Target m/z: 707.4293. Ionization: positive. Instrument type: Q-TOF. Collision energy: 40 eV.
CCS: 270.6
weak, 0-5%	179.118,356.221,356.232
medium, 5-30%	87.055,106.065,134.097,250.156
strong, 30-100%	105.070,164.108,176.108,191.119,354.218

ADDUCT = [2M+H]+
FORMULA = C21H27N3O2
GROUPS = amide; urea; benzene ring
SMILES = CC(C)C(=O)Nc1ccc(CNC(=O)N(C)C(C)c2ccccc2)cc1
